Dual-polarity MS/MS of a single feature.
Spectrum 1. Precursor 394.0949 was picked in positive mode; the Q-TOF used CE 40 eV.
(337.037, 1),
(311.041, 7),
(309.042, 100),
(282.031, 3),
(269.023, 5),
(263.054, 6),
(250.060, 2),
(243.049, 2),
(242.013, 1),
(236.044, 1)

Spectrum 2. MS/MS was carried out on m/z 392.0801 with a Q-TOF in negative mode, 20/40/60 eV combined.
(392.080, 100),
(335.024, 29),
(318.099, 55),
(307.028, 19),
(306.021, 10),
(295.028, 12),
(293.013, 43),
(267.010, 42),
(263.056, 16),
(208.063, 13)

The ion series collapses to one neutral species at 393.0876 from 394.0949 as [M+H]+, 393.0874 from 392.0801 as [M-H]-.
{"formula": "C17H14F3N5OS", "fragments": "from the [M-H]- precursor, 335.024 C14H6F3N4OS-; 307.028 C13H6F3N4S-; 295.028 C12H6F3N4S-; 293.013 C12H4F3N4S-; 263.056 C12H6F3N4-", "smiles": "C=CCNC(=O)CSc1nc(C(F)(F)F)nc2c1cnn2-c1ccccc1"}
